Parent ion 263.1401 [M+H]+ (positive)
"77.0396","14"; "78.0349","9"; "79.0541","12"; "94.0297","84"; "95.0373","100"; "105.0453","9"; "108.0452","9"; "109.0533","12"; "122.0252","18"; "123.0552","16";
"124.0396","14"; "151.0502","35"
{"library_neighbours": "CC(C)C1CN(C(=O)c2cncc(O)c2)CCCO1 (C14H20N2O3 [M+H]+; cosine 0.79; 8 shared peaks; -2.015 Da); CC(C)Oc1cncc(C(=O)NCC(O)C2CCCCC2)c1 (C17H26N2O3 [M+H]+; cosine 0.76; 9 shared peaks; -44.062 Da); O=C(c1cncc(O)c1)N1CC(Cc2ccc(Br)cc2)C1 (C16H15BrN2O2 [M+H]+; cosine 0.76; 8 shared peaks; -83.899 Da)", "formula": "C14H18N2O3", "smiles": "O=C(c1cncc(O)c1)N1CCC(O)C12CCCC2", "instrument": "Bruker timsTOF Pro 2", "collision_energy": "60 eV", "ccs": "167.6"}
